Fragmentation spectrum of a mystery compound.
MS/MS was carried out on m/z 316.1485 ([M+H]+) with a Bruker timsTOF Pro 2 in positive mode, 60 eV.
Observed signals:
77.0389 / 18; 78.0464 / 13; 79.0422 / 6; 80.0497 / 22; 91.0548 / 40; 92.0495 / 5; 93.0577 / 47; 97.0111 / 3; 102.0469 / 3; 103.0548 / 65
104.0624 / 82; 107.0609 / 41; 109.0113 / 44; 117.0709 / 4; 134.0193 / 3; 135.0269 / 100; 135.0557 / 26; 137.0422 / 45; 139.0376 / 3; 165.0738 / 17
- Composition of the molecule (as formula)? C17H21N3OS
- Any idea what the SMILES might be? CCSc1ccc(C(C)NC(=O)NCc2ccncc2)cc1
- What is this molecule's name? 3-{1-[4-(ethylsulfanyl)phenyl]ethyl}-1-[(pyridin-4-yl)methyl]urea
